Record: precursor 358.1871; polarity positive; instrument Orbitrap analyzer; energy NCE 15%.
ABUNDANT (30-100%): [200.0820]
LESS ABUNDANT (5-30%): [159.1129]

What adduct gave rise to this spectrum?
[M+H]+
If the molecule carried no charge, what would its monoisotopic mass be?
357.1801
Which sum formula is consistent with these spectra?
C18H23N5O3
Give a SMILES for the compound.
Cc1ccn(-c2ccccc2NC(=O)N2CCN(C(=O)C(C)O)CC2)n1
